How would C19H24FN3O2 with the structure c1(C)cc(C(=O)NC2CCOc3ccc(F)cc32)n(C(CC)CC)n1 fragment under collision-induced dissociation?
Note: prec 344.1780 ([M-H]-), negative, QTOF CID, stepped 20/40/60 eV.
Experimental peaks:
abundant (above 30% of base peak) | 344.1777 [C19H23FN3O2-]; 316.1459 [C17H19FN3O2-]; 111.0246 [C9H3-]
less abundant (5-30%) | 81.0447 [C4H5N2-]; 136.0200 [C7H3FNO-]; 110.0969
low abundance (below 5%) | 138.0358 [C7H5FNO-]; 192.0465 [C10H7FNO2-]; 194.1311; 192.1136 [C10H14N3O-]
